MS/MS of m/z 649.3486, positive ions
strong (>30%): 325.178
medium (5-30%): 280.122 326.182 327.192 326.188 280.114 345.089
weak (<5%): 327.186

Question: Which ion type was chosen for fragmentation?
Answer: [2M+H]+
Question: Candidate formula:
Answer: C17H20N6O
Question: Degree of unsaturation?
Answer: 11
Question: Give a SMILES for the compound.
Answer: c1ccc(CNc2ncnc3c2ncn3CC)cc1C(=O)N(C)C
Question: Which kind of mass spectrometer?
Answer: Bruker timsTOF Pro 2
Question: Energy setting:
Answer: 40 eV
Question: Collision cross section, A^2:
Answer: 229.7
